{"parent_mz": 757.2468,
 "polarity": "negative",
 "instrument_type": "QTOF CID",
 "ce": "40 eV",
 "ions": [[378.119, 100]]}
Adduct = [2M-H]-
Neutral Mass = 379.1256
Formula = C17H16F3N5O2
